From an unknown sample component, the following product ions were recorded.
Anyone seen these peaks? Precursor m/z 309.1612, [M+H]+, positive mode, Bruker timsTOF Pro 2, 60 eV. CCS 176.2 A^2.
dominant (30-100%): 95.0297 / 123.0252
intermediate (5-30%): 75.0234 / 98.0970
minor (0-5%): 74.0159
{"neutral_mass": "308.1536", "precursor_ion": "C16H22FN2O3+", "fragments": "123.0252 C7H4FO+; 98.0970 C6H12N+; 95.0297 C6H4F+; 75.0234 C6H3+", "formula": "C16H21FN2O3", "rdbe": "7", "groups": "amide, benzene ring, morpholine, aryl fluoride", "smiles": "CC1CN(C(=O)CCNC(=O)c2ccc(F)cc2)CC(C)O1", "name": "N-[3-(2,6-dimethylmorpholin-4-yl)-3-oxopropyl]-4-fluorobenzamide"}
